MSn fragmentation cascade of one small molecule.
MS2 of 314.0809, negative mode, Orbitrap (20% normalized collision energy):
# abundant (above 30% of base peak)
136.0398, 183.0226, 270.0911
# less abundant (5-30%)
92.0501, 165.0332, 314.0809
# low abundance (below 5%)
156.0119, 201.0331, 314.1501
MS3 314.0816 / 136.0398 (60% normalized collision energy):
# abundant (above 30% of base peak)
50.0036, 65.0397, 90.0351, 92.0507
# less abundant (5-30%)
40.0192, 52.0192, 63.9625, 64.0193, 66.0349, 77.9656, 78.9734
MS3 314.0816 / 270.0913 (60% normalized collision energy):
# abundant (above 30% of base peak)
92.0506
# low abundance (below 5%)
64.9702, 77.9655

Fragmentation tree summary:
C12H16N3O5S-, minus C5H10N2O3S gives C7H6NO2-
C12H16N3O5S-, minus CO2 gives C11H16N3O3S-
- Name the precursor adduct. [M-H]-
- Formula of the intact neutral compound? C12H17N3O5S
- Structure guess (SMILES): O=C(O)c1cccc(CCNS(=O)(=O)N2CCOCC2)n1
